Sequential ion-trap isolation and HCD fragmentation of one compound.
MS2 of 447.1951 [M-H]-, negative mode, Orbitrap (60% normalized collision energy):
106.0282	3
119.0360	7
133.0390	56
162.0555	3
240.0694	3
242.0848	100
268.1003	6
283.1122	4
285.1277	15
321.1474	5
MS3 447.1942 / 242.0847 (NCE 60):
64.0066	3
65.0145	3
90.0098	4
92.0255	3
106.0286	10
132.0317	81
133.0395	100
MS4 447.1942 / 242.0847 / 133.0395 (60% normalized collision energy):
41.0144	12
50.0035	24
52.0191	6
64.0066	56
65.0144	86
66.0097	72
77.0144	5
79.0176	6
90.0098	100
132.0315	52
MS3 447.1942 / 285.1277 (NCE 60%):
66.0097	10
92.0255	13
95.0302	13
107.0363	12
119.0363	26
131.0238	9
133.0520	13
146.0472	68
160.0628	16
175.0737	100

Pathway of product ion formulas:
C24H24FN6O2-, minus C12H15NO2 gives C12H9FN5-, minus C7H6F gives C5H3N5-
C24H24FN6O2-, minus C10H10O2 gives C14H14FN6-
Question: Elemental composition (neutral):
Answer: C24H25FN6O2
Question: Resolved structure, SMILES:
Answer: CC(C)Oc1ccc(C(=O)NCCn2ncc3c(NCc4ccc(F)cc4)ncnc32)cc1
